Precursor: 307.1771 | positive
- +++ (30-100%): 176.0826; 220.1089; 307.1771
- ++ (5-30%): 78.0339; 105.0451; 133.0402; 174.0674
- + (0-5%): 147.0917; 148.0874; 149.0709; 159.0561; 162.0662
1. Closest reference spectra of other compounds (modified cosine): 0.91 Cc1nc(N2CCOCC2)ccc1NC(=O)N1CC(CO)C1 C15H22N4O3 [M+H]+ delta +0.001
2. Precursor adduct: [M+H]+
3. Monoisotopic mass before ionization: 306.1692
4. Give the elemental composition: C15H22N4O3
5. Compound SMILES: Cc1nc(N2CCOCC2)ccc1NC(=O)N1CCOCC1
6. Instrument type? Bruker timsTOF Pro 2
7. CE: 20/40/60 eV combined
8. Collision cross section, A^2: 180.1
